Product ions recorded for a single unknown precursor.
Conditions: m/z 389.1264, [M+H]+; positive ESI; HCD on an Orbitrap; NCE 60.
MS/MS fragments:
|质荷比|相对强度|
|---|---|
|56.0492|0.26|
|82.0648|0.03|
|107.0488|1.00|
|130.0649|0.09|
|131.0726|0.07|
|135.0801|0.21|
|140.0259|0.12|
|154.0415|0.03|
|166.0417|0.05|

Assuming [M+H]+, subtracting the adduct gives 389.1264 - 1.0073 = 388.1191 Da for the neutral.
72 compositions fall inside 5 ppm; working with C20H21ClN2O4 (+0.4 ppm; RDBE 11).
Consistent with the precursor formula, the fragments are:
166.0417 C9H9ClN+, loss of C11H13NO4
140.0259 C7H7ClN+, loss of C13H15NO4
135.0801 C9H11O+, loss of C11H11ClN2O3
131.0726 C9H9N+, loss of C11H13ClNO4
130.0649 C9H8N+, loss of C11H14ClNO4
107.0488 C7H7O+, loss of C13H15ClN2O3; hydroxybenzyl
56.0492 C3H6N+, loss of C17H16ClNO4
The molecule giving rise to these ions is CCOc1ccc(CC(=O)NCC2CN(c3ccc(Cl)cc3)C(=O)O2)cc1 (C20H21ClN2O4).
Any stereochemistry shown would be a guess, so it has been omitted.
